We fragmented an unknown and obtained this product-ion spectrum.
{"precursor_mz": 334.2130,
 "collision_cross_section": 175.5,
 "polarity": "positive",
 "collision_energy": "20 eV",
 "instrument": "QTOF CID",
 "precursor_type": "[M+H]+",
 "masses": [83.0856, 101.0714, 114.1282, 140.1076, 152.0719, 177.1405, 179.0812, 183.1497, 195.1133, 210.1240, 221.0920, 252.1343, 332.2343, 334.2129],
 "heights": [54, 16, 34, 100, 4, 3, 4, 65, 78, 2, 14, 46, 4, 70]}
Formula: C18H27N3O3
Smiles: CC(=O)Nc1cccc(OCCNC(=O)N(C)C2CCCCC2)c1
